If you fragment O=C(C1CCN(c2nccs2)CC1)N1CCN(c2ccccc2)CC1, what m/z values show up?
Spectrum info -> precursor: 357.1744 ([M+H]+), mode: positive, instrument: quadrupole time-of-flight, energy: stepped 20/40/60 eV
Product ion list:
strong (>30%): 357.1754 [C19H25N4OS+] 195.0594 [C9H11N2OS+]
medium (5-30%): 177.0488 [C9H9N2S+] 167.0643 [C8H11N2S+] 139.0332 [C6H7N2S+] 113.0174 [C4H5N2S+] 102.0014 94.0657 [C6H8N+]
weak (<5%): 163.1236 [C10H15N2+] 120.0813 [C8H10N+]
CCS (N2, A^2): 188.0
